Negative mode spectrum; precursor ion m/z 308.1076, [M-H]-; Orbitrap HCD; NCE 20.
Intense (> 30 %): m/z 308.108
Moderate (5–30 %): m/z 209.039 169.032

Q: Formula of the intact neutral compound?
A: C14H19N3O3S
Q: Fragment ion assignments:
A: 169.032 C8H9O2S-
Q: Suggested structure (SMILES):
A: CCc1ccccc1S(=O)(=O)Nc1nnc(C(C)(C)C)o1
